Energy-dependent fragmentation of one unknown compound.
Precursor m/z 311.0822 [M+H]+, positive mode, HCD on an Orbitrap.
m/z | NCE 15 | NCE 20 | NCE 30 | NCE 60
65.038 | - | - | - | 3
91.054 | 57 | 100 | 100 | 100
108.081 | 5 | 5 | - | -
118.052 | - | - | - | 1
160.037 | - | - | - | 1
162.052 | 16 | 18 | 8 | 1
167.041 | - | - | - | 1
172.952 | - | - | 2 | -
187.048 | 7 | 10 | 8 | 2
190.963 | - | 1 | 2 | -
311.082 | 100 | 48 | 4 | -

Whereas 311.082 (C15H14F3N2S+) is the most intense fragment under gentle conditions, 91.054 (C7H7+) prevails under harsh ones.
{"fragments": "162.052 C7H7F3N+, 91.054 C7H7+", "formula": "C15H13F3N2S", "smiles": "FC(F)(F)c1cccc(NC(=S)NCc2ccccc2)c1"}
